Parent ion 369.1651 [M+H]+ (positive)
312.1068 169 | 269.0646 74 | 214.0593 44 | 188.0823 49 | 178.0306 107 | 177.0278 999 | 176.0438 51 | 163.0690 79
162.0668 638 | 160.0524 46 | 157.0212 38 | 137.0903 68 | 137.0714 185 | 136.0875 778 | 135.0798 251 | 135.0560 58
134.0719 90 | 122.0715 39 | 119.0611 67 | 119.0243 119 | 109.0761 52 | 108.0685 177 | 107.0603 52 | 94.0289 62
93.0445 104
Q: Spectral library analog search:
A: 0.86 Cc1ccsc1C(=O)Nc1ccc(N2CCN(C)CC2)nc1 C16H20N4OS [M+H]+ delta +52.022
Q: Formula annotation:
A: C16H19F3N6O
Q: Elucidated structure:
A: CN1CCN(c2ccc(NC(=O)c3cnn(CC(F)(F)F)c3)cn2)CC1
Q: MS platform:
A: Bruker timsTOF Pro 2
Q: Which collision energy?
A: 60 eV
Q: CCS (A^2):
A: 193.0
